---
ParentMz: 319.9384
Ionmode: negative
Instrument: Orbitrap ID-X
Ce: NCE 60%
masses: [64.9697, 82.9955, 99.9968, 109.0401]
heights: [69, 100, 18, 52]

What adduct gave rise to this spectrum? [M-H]-. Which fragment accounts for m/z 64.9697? HO2S-. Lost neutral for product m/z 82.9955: C7H5Cl2NO2S. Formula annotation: C11H9Cl2NO2S2. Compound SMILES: O=S(=O)(NCc1cccs1)c1cc(Cl)ccc1Cl. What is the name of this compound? 2,5-dichloro-N-(thiophen-2-ylmethyl)benzenesulfonamide.
